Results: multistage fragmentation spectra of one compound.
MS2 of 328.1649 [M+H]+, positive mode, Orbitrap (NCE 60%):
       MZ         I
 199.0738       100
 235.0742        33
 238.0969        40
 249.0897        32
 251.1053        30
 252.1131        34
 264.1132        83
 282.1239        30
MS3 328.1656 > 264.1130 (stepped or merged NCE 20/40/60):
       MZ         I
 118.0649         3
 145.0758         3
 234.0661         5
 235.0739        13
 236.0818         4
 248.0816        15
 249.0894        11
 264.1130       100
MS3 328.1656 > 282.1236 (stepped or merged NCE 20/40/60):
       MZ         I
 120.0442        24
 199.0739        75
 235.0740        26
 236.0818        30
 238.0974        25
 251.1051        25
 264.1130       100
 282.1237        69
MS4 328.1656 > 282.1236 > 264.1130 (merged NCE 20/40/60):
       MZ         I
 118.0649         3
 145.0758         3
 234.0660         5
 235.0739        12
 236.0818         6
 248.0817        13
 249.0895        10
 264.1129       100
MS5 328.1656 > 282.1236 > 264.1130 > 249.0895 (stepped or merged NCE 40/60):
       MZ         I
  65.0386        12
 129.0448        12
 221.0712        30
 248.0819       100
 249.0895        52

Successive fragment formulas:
C18H22N3O3+ -(C2H8O2)-> C16H14N3O+
C18H22N3O3+ -(C2H6O)-> C16H16N3O2+ -(H2O)-> C16H14N3O+ -(CH3)-> C15H11N3O+
1. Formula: C18H21N3O3
2. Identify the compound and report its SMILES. CCOc1ccccc1NC(=O)c1cc(C2CCOCC2)ncn1
